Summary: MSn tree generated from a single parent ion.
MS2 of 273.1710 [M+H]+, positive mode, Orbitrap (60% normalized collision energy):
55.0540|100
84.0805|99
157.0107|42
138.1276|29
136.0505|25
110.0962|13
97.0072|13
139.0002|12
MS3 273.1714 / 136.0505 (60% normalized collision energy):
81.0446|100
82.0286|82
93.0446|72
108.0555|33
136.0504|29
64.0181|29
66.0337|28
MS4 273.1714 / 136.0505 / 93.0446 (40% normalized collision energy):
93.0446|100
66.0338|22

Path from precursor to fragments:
C15H21N4O+, minus C9H15N gives C6H6N3O+, minus CHNO gives C5H5N2+
1. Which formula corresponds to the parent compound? C15H20N4O
2. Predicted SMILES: C1CC1CN1CCCC(n2c(=O)[nH]c3cccnc32)C1
